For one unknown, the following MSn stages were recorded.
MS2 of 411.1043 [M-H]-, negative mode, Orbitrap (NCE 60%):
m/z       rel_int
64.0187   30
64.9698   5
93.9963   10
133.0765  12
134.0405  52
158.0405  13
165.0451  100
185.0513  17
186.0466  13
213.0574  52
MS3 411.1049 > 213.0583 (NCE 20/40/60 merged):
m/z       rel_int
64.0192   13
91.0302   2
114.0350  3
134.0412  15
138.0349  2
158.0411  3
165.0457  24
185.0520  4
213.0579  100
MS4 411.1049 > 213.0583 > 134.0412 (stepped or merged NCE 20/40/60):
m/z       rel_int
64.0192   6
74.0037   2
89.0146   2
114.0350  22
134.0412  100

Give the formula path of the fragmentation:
C19H16FN6O2S- -(C8H10N2O2S)-> C11H6FN4-
formula	C19H17FN6O2S
smiles	CNS(=O)(=O)c1ccc(CNc2ccc3nnc(-c4ccccc4F)n3n2)cc1
